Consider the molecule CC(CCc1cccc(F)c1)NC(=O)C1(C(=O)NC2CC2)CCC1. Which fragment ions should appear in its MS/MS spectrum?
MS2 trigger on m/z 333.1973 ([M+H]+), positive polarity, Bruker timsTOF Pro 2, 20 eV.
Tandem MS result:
#m/e	rel_int	Ion
98.060	53	C5H8NO+
109.045	39	C7H6F+
126.055	21	C6H8NO2+
138.055	79	C7H8NO2+
149.077	38	C10H10F+
151.092	162	C10H12F+
165.103	86
166.087	41	C9H12NO2+
194.098	39	C11H13FNO+
248.145	1000	C15H19FNO+
276.140	508	C16H19FNO2+
315.187	126	C19H24FN2O+
333.198	249	C19H26FN2O2+
